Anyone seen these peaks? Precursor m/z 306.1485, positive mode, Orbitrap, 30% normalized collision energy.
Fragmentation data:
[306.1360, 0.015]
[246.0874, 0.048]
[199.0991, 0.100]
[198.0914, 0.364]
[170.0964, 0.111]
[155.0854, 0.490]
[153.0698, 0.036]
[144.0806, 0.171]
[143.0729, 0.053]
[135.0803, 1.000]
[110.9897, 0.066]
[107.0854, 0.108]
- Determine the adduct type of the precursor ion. [M+H]+
- Which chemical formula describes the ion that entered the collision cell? C20H20NO2+
- Which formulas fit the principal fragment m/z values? 198.0914 C13H12NO+, 144.0806 C10H10N+, 135.0803 C9H11O+
- What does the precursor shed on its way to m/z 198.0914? C7H8O
- Determine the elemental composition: C20H19NO2
- Index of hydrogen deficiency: 12
- Name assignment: 2-(4-methylphenoxy)-N-(1-naphthyl)propanamide
- Translate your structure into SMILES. Cc1ccc(OC(C)C(=O)Nc2cccc3ccccc23)cc1
